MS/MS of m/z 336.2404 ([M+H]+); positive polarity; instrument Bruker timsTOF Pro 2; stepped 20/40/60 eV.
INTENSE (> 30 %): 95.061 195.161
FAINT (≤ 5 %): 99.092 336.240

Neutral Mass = 335.2321
Formula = C17H29N5O2
Fragments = 195.161 C10H19N4+; 95.061 C5H7N2+
Smiles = COC1CCC(NC(=O)N2CCCN(Cc3cnn(C)c3)CC2)C1
